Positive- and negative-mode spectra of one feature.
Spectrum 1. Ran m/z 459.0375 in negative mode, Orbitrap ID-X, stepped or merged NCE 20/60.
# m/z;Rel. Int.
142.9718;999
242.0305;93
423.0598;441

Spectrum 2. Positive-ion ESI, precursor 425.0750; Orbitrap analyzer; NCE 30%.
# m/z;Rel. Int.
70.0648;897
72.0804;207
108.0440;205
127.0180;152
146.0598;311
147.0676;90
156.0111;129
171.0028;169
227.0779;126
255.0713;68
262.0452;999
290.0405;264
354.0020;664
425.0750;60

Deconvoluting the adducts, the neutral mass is 424.0681 from 459.0375 as [M+Cl]-; 424.0677 from 425.0750 as [M+H]+.
formula: C19H21ClN2O3S2
fragments: from the [M+H]+ precursor, 354.0020 C15H13ClNO3S2+; 290.0405 C15H13ClNOS+; 262.0452 C14H13ClNS+; 146.0598 C9H8NO+; 70.0648 C4H8N+
smiles: CC(Sc1ccc(Cl)cc1)C(=O)Nc1ccc(S(=O)(=O)N2CCCC2)cc1
